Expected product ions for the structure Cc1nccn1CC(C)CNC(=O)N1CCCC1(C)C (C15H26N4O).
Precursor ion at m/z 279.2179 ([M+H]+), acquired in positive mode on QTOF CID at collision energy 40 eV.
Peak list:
| m/z | rel. int. |
|---|---|
| 197.165 | 100 |
| 126.092 | 64 |
| 84.082 | 22 |
| 83.086 | 20 |
| 180.114 | 16 |
| 115.087 | 10 |
| 83.061 | 8 |
| 72.082 | 5 |
